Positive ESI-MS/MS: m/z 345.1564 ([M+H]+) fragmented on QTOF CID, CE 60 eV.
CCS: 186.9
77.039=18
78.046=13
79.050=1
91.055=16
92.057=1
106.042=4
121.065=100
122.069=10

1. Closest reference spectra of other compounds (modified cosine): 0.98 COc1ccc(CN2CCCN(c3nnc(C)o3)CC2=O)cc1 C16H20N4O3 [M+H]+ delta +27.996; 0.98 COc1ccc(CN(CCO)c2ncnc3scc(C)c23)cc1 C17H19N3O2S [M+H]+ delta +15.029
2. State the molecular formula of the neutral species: C17H20N4O4
3. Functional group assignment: carboxylic acid, methoxy, urea, benzene ring, pyrrolidine, pyrazole
4. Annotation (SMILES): COc1ccc(Cn2ccc(NC(=O)N3CCC(C(=O)O)C3)n2)cc1
